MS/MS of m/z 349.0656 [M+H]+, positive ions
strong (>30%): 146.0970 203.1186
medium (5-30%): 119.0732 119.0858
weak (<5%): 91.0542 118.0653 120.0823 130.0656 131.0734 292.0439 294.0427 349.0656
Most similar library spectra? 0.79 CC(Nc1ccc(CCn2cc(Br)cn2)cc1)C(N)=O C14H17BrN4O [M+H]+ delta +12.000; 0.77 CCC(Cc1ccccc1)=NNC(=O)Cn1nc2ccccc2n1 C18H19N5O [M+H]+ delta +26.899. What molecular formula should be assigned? C15H17BrN4O. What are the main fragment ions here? 203.1186 C12H15N2O+, 146.0970 C10H12N+, 119.0732 C8H9N+. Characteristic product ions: 91.0542 = benzyl/tropylium. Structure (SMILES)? n1(CCc2ccc(NC3CCNC3=O)cc2)cc(Br)cn1. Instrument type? Bruker timsTOF Pro 2. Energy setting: stepped 20/40/60 eV. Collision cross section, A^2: 167.7.
